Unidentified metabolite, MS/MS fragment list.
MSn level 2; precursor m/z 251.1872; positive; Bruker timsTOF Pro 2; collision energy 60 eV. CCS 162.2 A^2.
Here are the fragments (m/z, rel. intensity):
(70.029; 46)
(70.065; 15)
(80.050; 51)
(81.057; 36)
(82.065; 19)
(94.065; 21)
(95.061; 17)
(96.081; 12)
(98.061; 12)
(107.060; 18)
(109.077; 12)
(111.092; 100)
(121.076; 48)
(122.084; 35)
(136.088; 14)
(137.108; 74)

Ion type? [M+H]+. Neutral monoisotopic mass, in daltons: 250.1794. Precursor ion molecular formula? C13H23N4O+. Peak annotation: 137.108 C8H13N2+; 111.092 C6H11N2+; 80.050 C5H6N+. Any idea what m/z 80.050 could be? C5H6N+. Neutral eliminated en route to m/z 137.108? C5H10N2O. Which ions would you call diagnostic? 70.065 = pyrrolinium (proline/pyrrolidine immonium). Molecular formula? C13H22N4O. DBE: 5. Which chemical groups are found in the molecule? urea, pyrrolidine, pyrazole. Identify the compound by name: N-[1-(1,3,5-trimethyl-1H-pyrazol-4-yl)ethyl]pyrrolidine-1-carboxamide. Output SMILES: Cc1nn(C)c(C)c1C(C)NC(=O)N1CCCC1.
